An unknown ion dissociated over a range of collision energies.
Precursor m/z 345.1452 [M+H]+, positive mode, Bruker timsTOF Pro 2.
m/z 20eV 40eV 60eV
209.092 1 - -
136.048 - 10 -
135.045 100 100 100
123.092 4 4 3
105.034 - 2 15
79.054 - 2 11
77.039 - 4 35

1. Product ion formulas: 135.045 C8H7O2+, 105.034 C7H5O+, 79.054 C6H7+, 77.039 C6H5+
2. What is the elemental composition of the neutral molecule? C18H20N2O5
3. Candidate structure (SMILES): O=C(O)c1coc(CN(Cc2ccc3c(c2)OCO3)C2CCCC2)n1
